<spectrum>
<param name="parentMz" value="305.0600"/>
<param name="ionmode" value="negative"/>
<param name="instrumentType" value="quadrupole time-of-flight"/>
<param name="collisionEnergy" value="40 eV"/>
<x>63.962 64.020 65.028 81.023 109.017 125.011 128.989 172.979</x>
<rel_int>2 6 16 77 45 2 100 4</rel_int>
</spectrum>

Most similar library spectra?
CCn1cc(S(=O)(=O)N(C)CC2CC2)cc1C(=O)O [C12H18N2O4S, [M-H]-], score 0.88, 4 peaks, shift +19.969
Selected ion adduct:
[M-H]-
So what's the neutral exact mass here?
306.0674
Formula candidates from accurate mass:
C14H14N2O4S (-0.5 ppm), C9H12ClF5N4 (+0.7 ppm), C12H13F3N2O2S (+7.5 ppm), C9H20FO6PS (-9.6 ppm); 70 CHNOPSFCl formulas within 10 ppm
Which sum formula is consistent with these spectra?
C14H14N2O4S
Functional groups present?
carboxylic acid; aniline nitrogen; sulfonamide; benzene ring
What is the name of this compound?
4-[(4-methyl-2,3-dihydro-1H-indol-1-yl)sulfonyl]-1H-pyrrole-2-carboxylic acid
Molecular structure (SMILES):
Cc1cccc2c1CCN2S(=O)(=O)c1c[nH]c(C(=O)O)c1
